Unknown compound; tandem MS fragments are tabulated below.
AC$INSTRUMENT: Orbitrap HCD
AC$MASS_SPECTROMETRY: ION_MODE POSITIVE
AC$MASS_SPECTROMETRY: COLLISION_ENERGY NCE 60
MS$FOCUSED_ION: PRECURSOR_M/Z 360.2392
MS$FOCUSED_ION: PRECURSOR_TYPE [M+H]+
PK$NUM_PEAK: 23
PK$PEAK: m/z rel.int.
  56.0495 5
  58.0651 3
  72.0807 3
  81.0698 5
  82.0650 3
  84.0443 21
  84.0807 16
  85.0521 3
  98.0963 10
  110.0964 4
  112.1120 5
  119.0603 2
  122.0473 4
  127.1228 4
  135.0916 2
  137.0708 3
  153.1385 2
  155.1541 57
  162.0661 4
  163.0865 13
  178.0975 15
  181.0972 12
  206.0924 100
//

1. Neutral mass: 359.2321
2. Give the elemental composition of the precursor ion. C19H30N5O2+
3. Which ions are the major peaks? 206.0924 C10H12N3O2+; 178.0975 C9H12N3O+; 163.0865 C9H11N2O+; 155.1541 C9H19N2+; 98.0963 C6H12N+; 84.0807 C5H10N+; 84.0443 C4H6NO+; 81.0698 C6H9+
4. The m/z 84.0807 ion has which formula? C5H10N+
5. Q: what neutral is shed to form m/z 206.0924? C9H18N2
6. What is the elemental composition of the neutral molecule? C19H29N5O2
7. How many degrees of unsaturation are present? 8
8. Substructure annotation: tertiary amine; aniline nitrogen; urea; pyridine; morpholine; pyrrolidine
9. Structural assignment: CCN1CCC2CCC(C1)N2C(=O)Nc1ccc(N2CCOCC2)cn1
